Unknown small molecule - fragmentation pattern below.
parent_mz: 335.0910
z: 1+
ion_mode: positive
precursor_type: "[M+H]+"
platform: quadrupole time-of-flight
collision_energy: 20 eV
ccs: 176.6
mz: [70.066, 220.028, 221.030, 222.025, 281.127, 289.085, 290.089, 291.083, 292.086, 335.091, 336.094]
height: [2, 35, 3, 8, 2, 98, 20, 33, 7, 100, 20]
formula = C15H15ClN4O3
smiles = N1(C(=O)c2nc(C)n(-c3ccc(Cl)cc3)n2)CCCC1C(=O)O
name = 1-[1-(4-chlorophenyl)-5-methyl-1H-1,2,4-triazole-3-carbonyl]pyrrolidine-2-carboxylic acid
